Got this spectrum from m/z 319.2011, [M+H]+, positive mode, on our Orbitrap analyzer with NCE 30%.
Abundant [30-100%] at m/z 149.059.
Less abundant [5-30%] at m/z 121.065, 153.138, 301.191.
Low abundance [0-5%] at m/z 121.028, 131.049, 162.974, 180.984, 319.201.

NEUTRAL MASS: 318.1943
CANDIDATE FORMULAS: C13H27ClN6O (+1.1 ppm), C18H26N2O3 (-1.6 ppm), C18H29ClF2 (+3.9 ppm); 9 CHNOPSFCl formulas within 5 ppm
FORMULA: C18H26N2O3
FRAGMENTS: 301.191 C18H25N2O2+; 153.138 C9H17N2+; 149.059 C9H9O2+; 121.065 C8H9O+
SMILES: CCOc1ccccc1C(=O)N1CCN(CC(O)C2CC2)CC1
NAME: (4-(2-cyclopropyl-2-hydroxyethyl)piperazin-1-yl)(2-ethoxyphenyl)methanone
